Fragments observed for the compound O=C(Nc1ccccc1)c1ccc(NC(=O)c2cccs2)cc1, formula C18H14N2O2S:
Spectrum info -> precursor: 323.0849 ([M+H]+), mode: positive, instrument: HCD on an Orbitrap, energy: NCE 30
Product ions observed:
110.9901|0.083 / 120.0443|0.024 / 121.0283|0.120 / 204.0478|0.081 / 230.0273|1.000 / 323.0849|0.228
